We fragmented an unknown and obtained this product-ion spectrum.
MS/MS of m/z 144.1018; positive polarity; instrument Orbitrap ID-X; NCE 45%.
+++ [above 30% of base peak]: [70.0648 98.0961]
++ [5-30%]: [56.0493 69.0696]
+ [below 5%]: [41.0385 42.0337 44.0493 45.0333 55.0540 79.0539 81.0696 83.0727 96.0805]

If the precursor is [M+H]+, then M = 144.1018 - 1.0073 = 143.0945 Da.
A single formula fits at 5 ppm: C7H13NO2 (-0.7 ppm; RDBE 2).
Key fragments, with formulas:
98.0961 C6H12N+, loss of formic acid (or H2O + CO) (CH2O2)
70.0648 C4H8N+, loss of C3H6O2
69.0696 C5H9+, loss of C2H5NO2
56.0493 C3H6N+, loss of C4H8O2
Annotation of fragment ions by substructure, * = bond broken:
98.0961 *C1(C)CCCNC1
70.0648 *CCCNC*
Assigned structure CC1(C(=O)O)CCCNC1; molecular formula C7H13NO2.
